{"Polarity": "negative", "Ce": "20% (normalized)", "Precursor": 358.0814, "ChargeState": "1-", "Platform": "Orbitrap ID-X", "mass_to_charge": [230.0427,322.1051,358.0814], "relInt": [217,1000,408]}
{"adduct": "[M+Cl]-", "neutral_mass": "323.1133", "precursor_ion": "C17H16ClF3NO2-", "fragments": "322.1051 C17H15F3NO2-", "neutral_losses": "ClH (hydrogen chloride) to 322.1051", "formula": "C17H16F3NO2", "rdbe": "9", "groups": "amide, alcohol, benzene ring, trifluoromethyl", "smiles": "O=C(NCC(O)Cc1ccccc1)c1cccc(C(F)(F)F)c1"}
